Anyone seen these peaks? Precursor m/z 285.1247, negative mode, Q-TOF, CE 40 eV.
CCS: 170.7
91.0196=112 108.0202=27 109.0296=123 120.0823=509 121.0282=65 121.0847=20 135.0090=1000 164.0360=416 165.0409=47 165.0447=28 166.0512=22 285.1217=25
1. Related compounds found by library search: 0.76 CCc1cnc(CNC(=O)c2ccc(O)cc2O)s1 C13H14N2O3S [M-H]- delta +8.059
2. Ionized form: [M-H]-
3. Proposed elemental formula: C16H18N2O3
4. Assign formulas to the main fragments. 135.0090 C7H3O3-; 120.0823 C8H10N-; 109.0296 C6H5O2-
5. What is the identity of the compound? 2,4-dihydroxy-N-[2-methyl-2-(pyridin-4-yl)propyl]benzamide
6. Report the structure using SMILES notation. O=C(NCC(C)(C)c1ccncc1)c1ccc(O)cc1O
